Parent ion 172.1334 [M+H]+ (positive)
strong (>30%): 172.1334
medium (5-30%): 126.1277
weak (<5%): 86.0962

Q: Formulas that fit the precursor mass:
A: C9H17NO2 (+1.1 ppm)
Q: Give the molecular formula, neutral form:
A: C9H17NO2
Q: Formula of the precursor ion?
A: C9H18NO2+
Q: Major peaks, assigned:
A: 126.1277 C8H16N+
Q: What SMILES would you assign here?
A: CC(C)(C(=O)O)N1CCCCC1
Q: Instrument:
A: Orbitrap ID-X
Q: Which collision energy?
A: NCE 20
